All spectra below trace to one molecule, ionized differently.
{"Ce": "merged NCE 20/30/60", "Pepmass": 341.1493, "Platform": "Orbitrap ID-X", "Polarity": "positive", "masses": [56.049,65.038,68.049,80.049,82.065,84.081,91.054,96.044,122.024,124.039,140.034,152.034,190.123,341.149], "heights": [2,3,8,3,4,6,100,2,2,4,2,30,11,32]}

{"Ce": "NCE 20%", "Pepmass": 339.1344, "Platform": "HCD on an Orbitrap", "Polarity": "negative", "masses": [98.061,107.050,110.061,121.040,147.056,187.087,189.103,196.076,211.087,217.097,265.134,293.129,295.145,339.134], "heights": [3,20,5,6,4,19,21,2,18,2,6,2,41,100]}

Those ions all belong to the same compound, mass 340.1420 from 341.1493 as [M+H]+, 340.1417 from 339.1344 as [M-H]-.
1. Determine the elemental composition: C19H20N2O4
2. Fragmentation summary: from the [M-H]- precursor, 295.145 C18H19N2O2-, 211.087 C13H11N2O-, 189.103 C11H13N2O-, 187.087 C11H11N2O-, 107.050 C7H7O-
3. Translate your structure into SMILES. O=C(O)c1cncc(C(=O)N2CCC(COCc3ccccc3)C2)c1
